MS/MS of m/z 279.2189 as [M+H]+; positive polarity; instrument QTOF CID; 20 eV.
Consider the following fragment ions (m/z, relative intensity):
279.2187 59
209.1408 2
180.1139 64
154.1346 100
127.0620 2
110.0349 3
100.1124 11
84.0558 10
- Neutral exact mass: 278.2107
- Precursor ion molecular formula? C15H27N4O+
- Can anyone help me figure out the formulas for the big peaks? 180.1139 C9H14N3O+; 154.1346 C8H16N3+; 100.1124 C6H14N+
- Assignment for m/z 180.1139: C9H14N3O+
- What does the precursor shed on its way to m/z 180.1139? C6H13N
- Deduce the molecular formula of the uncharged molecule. C15H26N4O
- From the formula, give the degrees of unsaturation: 5
- Substructures: urea; pyrazole
- 2D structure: N(C(=O)Nc1ccnn1CCC(C)C)C1CCCCC1
